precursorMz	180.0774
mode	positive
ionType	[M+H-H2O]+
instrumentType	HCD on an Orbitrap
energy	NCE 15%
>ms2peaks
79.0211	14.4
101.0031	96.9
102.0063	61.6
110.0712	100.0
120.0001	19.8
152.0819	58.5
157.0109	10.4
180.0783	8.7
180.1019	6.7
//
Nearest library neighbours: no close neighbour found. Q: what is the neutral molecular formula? C8H11N3O3. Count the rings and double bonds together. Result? 5. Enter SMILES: CC(=O)NC(Cc1cnc[nH]1)C(=O)O. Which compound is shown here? N-Acetyl-L-histidine. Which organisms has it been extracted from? Caenorhabditis elegans.
